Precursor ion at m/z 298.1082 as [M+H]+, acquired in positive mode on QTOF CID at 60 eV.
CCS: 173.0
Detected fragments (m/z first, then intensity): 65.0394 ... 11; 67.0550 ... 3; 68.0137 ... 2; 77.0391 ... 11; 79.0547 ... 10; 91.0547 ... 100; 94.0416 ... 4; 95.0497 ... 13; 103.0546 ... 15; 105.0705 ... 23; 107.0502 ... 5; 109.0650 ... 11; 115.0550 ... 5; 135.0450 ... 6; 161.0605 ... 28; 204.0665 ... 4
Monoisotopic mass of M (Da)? 297.1001. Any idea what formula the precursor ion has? C17H16NO4+. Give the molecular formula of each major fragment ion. 161.0605 C10H9O2+, 103.0546 C8H7+, 95.0497 C6H7O+, 77.0391 C6H5+, 65.0394 C5H5+. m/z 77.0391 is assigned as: C6H5+. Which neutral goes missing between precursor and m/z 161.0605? C7H7NO2. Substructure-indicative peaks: 77.0391 = phenyl. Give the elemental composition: C17H15NO4. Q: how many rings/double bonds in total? 11. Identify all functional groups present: amide, benzene ring, furan. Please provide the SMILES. Cc1ccc2oc(C(=O)NC(C)c3ccco3)cc(=O)c2c1.
